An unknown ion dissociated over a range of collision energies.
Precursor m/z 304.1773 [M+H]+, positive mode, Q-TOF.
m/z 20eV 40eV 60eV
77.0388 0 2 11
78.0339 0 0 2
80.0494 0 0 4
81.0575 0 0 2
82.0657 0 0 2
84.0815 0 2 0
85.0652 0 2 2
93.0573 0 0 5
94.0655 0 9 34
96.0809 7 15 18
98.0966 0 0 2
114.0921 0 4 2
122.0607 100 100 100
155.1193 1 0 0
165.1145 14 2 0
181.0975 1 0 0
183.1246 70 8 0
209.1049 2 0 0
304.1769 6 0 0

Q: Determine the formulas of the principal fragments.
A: 183.1246 C8H15N4O+, 165.1145 C8H13N4+, 122.0607 C7H8NO+, 96.0809 C6H10N+, 94.0655 C6H8N+, 77.0388 C6H5+
Q: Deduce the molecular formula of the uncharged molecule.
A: C15H21N5O2
Q: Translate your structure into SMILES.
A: Cc1cc(C)c(C(=O)N2CCCC(O)(Cn3ccnn3)C2)[nH]1
Q: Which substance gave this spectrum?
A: 1-(3,5-dimethyl-1H-pyrrole-2-carbonyl)-3-[(1H-1,2,3-triazol-1-yl)methyl]piperidin-3-ol
